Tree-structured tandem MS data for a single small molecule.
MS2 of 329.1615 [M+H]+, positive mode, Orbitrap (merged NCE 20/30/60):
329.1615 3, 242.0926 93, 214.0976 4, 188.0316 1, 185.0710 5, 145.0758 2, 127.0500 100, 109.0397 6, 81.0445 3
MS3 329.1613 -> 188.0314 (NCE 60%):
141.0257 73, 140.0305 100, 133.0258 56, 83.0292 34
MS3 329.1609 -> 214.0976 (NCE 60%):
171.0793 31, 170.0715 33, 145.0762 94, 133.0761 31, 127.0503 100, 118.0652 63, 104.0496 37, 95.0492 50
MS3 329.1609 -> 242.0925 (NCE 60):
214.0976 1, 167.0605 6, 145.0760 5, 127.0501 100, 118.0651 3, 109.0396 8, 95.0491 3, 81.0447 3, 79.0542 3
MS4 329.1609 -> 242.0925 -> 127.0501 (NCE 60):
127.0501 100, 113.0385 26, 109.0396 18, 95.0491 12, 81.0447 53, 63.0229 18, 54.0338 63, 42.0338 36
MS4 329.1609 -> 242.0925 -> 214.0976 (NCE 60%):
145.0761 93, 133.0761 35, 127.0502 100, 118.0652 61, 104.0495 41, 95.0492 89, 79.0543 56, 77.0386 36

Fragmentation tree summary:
C17H21N4O3+ -(C5H9NO2)-> C12H12N3O+
C17H21N4O3+ -(C4H9NO)-> C13H12N3O2+ -(CO)-> C12H12N3O+
Determine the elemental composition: C17H20N4O3
What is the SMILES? Cc1ccc(NC(=O)c2cn(C)cn2)cc1C(=O)N1CCOCC1
